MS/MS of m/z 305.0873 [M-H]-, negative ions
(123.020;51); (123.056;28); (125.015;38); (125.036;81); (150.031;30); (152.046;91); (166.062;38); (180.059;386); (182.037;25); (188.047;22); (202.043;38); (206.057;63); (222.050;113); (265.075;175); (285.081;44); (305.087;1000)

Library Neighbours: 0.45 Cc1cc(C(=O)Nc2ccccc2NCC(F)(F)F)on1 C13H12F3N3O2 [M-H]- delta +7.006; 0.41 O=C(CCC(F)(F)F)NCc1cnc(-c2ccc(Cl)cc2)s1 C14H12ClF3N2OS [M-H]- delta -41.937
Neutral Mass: 306.0940
Formula: C11H13F3N4O3
Smiles: Cn1c(=O)cc(N2CCN(CC(F)(F)F)C(=O)C2)[nH]c1=O
Instrument: Bruker timsTOF Pro 2
Collision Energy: stepped 20/40/60 eV
Ccs: 165.6
